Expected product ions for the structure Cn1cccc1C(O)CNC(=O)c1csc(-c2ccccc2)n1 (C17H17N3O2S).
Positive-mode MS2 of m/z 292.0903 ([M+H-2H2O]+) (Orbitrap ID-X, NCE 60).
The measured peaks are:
mass/charge,Height,annotation
292.091,264,C17H14N3S+
189.048,999,C10H9N2S+
174.025,289,C9H6N2S+
145.076,427,
105.069,764,
94.065,294,C6H8N+
79.054,185,C6H7+
